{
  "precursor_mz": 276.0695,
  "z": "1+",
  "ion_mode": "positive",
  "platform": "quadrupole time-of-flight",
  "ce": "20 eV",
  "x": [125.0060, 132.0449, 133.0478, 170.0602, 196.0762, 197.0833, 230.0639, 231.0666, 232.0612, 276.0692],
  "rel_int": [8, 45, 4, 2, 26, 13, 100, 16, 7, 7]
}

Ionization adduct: [M+H]+. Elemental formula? C14H13NO3S. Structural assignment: Cc1ccc(C(=O)Nc2cccc(CC(=O)O)c2)s1.
